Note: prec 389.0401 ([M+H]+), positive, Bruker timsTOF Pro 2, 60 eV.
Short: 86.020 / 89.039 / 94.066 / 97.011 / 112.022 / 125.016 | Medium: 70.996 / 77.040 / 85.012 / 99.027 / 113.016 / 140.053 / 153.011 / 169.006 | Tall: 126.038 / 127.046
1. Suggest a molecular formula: C15H17ClN2O4S2
2. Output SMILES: Cc1nc(C)c(CCNS(=O)(=O)c2cc(C)c(Cl)c(C(=O)O)c2)s1
3. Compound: 2-chloro-5-{[2-(2,4-dimethyl-1,3-thiazol-5-yl)ethyl]sulfamoyl}-3-methylbenzoic acid
